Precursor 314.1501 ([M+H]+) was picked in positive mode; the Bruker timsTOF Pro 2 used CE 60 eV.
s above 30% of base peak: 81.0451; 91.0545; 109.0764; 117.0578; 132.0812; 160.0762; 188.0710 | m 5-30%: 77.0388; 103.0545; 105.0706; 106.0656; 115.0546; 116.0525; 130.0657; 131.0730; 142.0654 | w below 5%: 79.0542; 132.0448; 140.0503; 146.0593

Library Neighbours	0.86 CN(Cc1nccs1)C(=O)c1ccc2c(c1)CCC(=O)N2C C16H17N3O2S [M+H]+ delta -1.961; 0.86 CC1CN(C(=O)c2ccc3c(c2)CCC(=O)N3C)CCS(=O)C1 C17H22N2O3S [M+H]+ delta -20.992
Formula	C17H19N3O3
Smiles	CN1C(=O)CCc2cc(C(=O)OCCCn3cccn3)ccc21
